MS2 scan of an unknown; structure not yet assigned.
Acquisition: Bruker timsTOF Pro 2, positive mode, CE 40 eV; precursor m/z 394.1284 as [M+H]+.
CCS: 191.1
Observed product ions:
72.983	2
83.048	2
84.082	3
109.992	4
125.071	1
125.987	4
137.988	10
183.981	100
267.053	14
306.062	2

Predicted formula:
C17H20ClN5O4
Compound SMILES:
CN(C)Cc1nnc(C2CCCCN2C(=O)c2cc(Cl)cc([N+](=O)[O-])c2)o1
